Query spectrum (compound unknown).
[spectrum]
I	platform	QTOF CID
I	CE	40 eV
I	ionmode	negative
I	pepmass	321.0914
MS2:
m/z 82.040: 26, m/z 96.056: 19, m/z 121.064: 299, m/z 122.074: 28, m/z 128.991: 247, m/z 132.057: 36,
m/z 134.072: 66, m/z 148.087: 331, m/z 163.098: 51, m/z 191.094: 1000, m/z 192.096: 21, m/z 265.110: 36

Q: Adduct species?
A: [M-H]-
Q: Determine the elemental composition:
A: C15H16ClFN4O
Q: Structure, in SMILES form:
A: Cc1nc(C2CCCCN2C(=O)c2cccc(Cl)c2F)n[nH]1
